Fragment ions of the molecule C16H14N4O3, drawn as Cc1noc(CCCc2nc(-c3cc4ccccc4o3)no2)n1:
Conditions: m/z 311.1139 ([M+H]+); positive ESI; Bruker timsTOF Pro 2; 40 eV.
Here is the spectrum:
strong (>30%): 69.034 83.024 97.076 125.071 153.066
medium (5-30%): 68.050 80.050 82.053 82.065 83.061 96.045 159.052
CCS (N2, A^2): 168.7
